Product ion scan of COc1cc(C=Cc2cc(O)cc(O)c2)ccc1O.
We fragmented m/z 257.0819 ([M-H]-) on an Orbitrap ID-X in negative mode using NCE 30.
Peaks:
241.0496 999
242.0574 151
257.0807 98
224.0469 93
172.0526 43
185.0603 24
